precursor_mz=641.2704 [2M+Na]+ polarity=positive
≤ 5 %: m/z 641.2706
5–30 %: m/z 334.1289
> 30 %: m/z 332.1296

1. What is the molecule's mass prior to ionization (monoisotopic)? 309.1399
2. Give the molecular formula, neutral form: C16H23NO3S
3. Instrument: Bruker timsTOF Pro 2
4. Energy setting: stepped 20/40/60 eV
5. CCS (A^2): 249.0
